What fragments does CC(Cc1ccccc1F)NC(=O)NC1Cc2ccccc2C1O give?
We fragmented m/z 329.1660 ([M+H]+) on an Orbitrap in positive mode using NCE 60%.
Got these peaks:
# +++ (>30%)
132.080 [C9H10N+]
# ++ (5-30%)
130.065 [C9H8N+],117.057 [C8H7N+],115.054 [C9H7+]
# + (<5%)
109.045 [C7H6F+]
